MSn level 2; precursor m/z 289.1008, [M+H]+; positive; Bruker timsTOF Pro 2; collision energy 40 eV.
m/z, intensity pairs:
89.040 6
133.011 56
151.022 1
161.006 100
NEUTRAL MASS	288.0932
PRECURSOR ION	C15H17N2O2S+
FRAGMENTS	161.006 C9H5OS+; 133.011 C8H5S+
FORMULA	C15H16N2O2S
RDBE	9
SMILES	NC(=O)C1CCN(C(=O)c2ccc3sccc3c2)CC1
